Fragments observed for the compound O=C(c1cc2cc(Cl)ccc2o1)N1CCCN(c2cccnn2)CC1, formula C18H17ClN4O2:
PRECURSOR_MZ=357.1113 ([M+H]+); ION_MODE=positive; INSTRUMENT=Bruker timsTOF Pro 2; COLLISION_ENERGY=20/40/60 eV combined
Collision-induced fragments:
357.113 / 100 C18H18ClN4O2+; 178.990 / 70 C9H4ClO2+; 123.000 / 18 C7H4Cl+; 136.088 / 10 C7H10N3+; 108.056 / 7 C5H6N3+; 205.109 / 7 C10H13N4O+; 236.048 / 7 C12H11ClNO2+; 134.072 / 2; 122.072 / 2 C6H8N3+
